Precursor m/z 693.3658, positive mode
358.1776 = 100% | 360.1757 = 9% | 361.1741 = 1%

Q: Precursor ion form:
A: [2M+Na]+
Q: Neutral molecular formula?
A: C14H29N3O4S
Q: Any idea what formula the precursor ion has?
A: C28H58N6NaO8S2+
Q: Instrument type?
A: Bruker timsTOF Pro 2
Q: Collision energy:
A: 40 eV
Q: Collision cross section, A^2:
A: 253.0
